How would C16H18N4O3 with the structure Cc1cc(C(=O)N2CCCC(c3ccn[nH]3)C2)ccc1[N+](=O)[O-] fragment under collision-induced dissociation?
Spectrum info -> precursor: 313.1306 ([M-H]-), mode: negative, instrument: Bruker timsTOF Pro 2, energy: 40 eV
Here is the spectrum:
big peaks (>30%): 132.0454 [C8H6NO-] 136.0409 [C7H6NO2-] 148.0884 [C8H10N3-]
mid-size peaks (5-30%): 81.0463 [C4H5N2-] 106.0421 [C5H4N3-] 131.0605 [C8H7N2-] 150.0547 [C8H8NO2-] 150.1025 [C8H12N3-] 176.0840 [C9H10N3O-]
small peaks (<5%): 90.0350 [C6H4N-] 191.0824 [C10H11N2O2-] 216.0743
CCS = 171.9
